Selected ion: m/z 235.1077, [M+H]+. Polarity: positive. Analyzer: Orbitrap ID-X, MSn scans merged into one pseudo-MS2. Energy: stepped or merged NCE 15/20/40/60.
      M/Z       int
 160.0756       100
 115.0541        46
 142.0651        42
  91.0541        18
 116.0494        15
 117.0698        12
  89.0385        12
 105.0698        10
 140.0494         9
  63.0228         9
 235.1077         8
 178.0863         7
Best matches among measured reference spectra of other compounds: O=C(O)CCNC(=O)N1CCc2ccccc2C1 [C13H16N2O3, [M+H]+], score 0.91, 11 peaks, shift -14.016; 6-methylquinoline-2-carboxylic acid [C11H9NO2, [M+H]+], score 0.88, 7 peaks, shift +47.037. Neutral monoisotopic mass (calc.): 234.1004. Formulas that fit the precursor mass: C12H14N2O3 (-0.1 ppm), C7H15ClN6O (+3.6 ppm), C6H15N6O2P (+4.3 ppm); 5 CHNOPSFCl formulas within 5 ppm. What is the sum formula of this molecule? C12H14N2O3. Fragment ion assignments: 160.0756 C10H10NO+, 142.0651 C10H8N+, 115.0541 C9H7+. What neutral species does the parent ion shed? C2H5NO2 (glycine) to 160.0756. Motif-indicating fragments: 91.0541 = benzyl/tropylium. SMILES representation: c1ccc2c(c1)CN(C(=O)NCC(=O)O)CC2.
